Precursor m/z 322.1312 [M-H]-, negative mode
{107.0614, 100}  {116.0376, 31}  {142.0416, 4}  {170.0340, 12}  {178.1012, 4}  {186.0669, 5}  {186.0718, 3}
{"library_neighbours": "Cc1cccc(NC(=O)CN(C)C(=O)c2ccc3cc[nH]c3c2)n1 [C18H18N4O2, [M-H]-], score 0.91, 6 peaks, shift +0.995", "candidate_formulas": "C17H17N5O2 (+0.8 ppm), C12H20F3N5S (-2.1 ppm), C9H21F4N5OS (-5.6 ppm); 34 CHNOPSFCl formulas within 10 ppm", "formula": "C17H17N5O2", "fragments": "186.0669 C10H8N3O-; 170.0340 C9H4N3O-; 142.0416 C8H4N3-; 116.0376 C7H4N2-; 107.0614 C6H7N2-", "smiles": "[nH]1cnc2cc(C(=O)N(C)CC(=O)Nc3ccc(C)cn3)ccc12", "instrument": "Bruker timsTOF Pro 2", "collision_energy": "60 eV", "ccs": "185.5"}
